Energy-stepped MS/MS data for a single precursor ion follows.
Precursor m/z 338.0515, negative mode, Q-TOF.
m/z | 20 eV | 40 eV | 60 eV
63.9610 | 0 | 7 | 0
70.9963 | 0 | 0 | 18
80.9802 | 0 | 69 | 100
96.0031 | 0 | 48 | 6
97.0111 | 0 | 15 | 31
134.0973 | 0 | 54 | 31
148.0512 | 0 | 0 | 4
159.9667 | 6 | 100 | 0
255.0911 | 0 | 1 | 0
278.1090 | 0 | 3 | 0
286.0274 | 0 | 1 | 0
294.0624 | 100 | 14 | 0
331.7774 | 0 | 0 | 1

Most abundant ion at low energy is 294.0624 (C14H16NO2S2-); at high energy it is 80.9802 (C4HS-).
Question: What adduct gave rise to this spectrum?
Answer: [M-H]-
Question: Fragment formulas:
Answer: 294.0624 C14H16NO2S2-; 159.9667 C5H4O2S2-; 134.0973 C9H12N-; 97.0111 C5H5S-; 96.0031 C5H4S-; 80.9802 C4HS-
Question: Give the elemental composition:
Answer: C15H17NO4S2
Question: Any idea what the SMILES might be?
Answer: Cc1cccc(N(C)S(=O)(=O)c2cc(C)c(C(=O)O)s2)c1C
Question: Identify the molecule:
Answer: 5-[(2,3-dimethylphenyl)(methyl)sulfamoyl]-3-methylthiophene-2-carboxylic acid
